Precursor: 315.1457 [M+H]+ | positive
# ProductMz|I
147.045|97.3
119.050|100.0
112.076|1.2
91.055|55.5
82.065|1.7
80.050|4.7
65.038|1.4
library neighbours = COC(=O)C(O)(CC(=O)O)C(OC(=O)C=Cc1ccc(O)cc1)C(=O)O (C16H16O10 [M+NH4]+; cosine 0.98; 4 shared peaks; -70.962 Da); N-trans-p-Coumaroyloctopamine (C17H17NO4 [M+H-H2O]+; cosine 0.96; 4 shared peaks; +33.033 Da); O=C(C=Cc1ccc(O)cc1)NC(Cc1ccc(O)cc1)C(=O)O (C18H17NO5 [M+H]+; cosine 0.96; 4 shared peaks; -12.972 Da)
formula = C16H18N4O3
fragments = 147.045 C9H7O2+, 119.050 C8H7O+, 91.055 C7H7+, 80.050 C5H6N+
diagnostic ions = 91.055 = benzyl/tropylium
groups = amide, methoxy, benzene ring, pyrrolidine
smiles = COC1CN(C(=O)c2ccc3c(c2)COC3)CC1c1c[nH]nn1
instrument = Bruker timsTOF Pro 2
collision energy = 40 eV
ccs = 175.8
